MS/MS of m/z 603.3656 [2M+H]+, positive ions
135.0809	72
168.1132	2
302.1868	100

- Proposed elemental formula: C17H23N3O2
- Major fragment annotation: 302.1868 C17H24N3O2+, 135.0809 C9H11O+
- What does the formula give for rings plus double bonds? 8
- Groups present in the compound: methoxy; benzene ring
- Putative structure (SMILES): n1nc(CC2CCCC2)oc1NCc1ccc(C)c(OC)c1
- Which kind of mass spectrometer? Bruker timsTOF Pro 2
- Which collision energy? 20/40/60 eV combined
- CCS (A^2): 255.7
